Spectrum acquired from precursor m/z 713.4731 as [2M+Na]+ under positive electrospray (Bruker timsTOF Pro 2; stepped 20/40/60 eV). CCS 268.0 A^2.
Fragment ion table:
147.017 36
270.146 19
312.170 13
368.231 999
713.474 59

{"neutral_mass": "345.2416", "formula": "C20H31N3O2", "groups": "amide", "smiles": "CC(C)(C)c1noc(CCC(=O)N(C)C2C3CC4CC(C3)CC2C4)n1"}
